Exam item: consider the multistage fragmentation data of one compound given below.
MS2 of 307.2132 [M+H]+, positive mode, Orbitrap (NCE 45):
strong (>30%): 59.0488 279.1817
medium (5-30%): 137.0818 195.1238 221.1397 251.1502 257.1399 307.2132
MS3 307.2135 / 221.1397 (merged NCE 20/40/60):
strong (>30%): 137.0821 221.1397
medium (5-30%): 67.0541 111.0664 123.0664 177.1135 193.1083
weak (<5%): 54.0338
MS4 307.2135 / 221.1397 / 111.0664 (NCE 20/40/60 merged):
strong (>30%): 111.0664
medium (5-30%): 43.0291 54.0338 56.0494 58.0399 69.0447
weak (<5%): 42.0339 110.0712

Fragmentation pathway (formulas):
C16H27N4O2+, minus C5H10O gives C11H17N4O+, minus C7H10O gives C4H7N4+
FORMULA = C16H26N4O2
SMILES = COCCn1c(C2CCC2)nnc1N1CCOC2(CCC2)C1
